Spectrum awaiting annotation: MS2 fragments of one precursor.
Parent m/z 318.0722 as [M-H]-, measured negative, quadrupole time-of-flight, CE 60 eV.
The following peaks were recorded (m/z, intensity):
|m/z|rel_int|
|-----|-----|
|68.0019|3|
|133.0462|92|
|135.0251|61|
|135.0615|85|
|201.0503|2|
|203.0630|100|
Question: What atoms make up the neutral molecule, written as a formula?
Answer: C15H14FN3O2S
Question: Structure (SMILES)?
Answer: NC(=O)Cc1csc(NC(=O)C2(c3ccc(F)cc3)CC2)n1
Question: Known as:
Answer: N-[4-(carbamoylmethyl)-1,3-thiazol-2-yl]-1-(4-fluorophenyl)cyclopropane-1-carboxamide
